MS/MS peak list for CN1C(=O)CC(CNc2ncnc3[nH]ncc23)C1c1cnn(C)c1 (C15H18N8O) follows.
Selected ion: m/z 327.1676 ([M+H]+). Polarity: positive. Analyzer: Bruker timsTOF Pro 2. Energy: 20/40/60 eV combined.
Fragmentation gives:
strong (>30%): 148.0623 [C6H6N5+] 327.1680 [C15H19N8O+]
medium (5-30%): 93.0450 [C5H5N2+] 95.0606 [C5H7N2+] 110.0602 [C6H8NO+] 119.0357 [C5H3N4+] 121.0512 [C5H5N4+] 121.0765 [C7H9N2+] 133.0762 [C8H9N2+] 135.0918 [C8H11N2+] 136.0624 [C5H6N5+] 161.0716 [C9H9N2O+] 180.1135 [C9H14N3O+] 192.1136 [C10H14N3O+] 296.1252 [C14H14N7O+]
weak (<5%): 94.0653 [C6H8N+]
CCS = 180.2
